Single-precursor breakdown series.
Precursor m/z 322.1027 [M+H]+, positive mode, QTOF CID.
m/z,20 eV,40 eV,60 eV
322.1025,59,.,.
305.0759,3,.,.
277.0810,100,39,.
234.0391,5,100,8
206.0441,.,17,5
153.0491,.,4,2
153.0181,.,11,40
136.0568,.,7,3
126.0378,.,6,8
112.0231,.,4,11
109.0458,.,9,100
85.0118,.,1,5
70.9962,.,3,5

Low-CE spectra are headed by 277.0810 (C14H14FN2OS+); high-CE spectra are headed by 109.0458 (C7H6F+).
Dominant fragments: 277.0810 C14H14FN2OS+; 234.0391 C12H9FNOS+; 206.0441 C11H9FNS+; 109.0458 C7H6F+
Provide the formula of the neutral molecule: C15H16FN3O2S
Best-matching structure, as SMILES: Cc1nc(Cc2ccc(F)cc2)sc1C(=O)NC(C)C(N)=O
